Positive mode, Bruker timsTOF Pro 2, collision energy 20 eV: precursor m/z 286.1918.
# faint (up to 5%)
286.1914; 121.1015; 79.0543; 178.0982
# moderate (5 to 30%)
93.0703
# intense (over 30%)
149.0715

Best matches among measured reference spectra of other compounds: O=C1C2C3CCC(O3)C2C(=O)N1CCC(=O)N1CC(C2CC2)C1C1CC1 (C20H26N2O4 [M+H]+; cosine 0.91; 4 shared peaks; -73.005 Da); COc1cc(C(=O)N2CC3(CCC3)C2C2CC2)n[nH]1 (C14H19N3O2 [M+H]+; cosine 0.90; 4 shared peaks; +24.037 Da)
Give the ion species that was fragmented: [M+H]+
What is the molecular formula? C17H23N3O
What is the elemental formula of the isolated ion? C17H24N3O+
Can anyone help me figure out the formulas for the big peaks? 149.0715 C8H9N2O+; 121.1015 C9H13+; 93.0703 C7H9+
Putative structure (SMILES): CN(C)c1ncccc1C(=O)N1CC2(CCC2)C1C1CC1
